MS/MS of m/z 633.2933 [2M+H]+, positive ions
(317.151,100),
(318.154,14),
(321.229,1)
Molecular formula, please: C17H20N2O4. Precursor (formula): C34H41N4O8+. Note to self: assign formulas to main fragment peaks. 317.151 C17H21N2O4+. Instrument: Bruker timsTOF Pro 2. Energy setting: 20 eV. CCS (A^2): 240.1.
